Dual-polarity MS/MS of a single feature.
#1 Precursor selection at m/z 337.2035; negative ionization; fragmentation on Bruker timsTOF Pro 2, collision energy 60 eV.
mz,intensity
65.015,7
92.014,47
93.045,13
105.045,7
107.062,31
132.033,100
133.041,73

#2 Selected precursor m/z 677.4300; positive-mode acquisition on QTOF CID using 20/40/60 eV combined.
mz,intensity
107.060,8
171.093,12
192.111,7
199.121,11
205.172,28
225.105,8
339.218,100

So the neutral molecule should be 338.2108 from 337.2035 as [M-H]-, 338.2114 from 677.4300 as [2M+H]+.
formula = C20H26N4O
fragments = from the [M-H]- precursor, 133.041 C7H5N2O-, 132.033 C7H4N2O-, 107.062 C6H7N2-, 105.045 C6H5N2-, 93.045 C5H5N2-
smiles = CC1CN(Cc2ccccc2)CCCN1C(=O)C1CC1c1c[nH]cn1
name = rac-4-benzyl-1-[(1R,2R)-2-(1H-imidazol-4-yl)cyclopropanecarbonyl]-2-methyl-1,4-diazepane
